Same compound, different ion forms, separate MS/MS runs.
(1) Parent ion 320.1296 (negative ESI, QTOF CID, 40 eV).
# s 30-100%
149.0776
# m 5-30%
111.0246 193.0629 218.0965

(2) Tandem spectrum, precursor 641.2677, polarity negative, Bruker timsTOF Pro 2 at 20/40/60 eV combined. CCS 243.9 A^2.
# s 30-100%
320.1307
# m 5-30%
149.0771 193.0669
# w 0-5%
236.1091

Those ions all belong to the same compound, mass 321.1369 from 320.1296 as [M-H]-; 321.1375 from 641.2677 as [2M-H]-.
1. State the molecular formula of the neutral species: C17H20FNO4
2. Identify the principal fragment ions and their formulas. from the [2M-H]- precursor, 320.1307 C17H19FNO4-; 193.0669 C11H10FO2-; 149.0771 C10H10F-
3. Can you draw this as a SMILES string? O=C(O)CC1CN(C(=O)C2(c3ccc(F)cc3)CCC2)CCO1
